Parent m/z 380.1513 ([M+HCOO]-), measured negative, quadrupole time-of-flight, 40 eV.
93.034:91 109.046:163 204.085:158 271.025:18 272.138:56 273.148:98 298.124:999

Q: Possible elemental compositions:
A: C18H22FNO4 (-0.6 ppm), C13H22F5NO3 (+3.3 ppm), C16H21F4NO2 (+6.7 ppm); 42 CHNOPSFCl formulas within 10 ppm
Q: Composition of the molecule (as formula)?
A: C18H22FNO4
Q: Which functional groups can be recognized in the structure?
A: amide; alcohol; benzene ring; pyrrolidine; aryl fluoride
Q: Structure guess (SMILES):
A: CC1CCN(C(=O)C2=CC(O)C(O)C(O)C2)C1c1cccc(F)c1
